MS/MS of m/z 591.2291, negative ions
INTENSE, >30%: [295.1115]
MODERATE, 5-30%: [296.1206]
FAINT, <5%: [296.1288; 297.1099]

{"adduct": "[2M-H]-", "formula": "C14H20N2O3S", "fragments": "295.1115 C14H19N2O3S-", "rdbe": "6", "instrument": "Bruker timsTOF Pro 2", "collision_energy": "20 eV"}
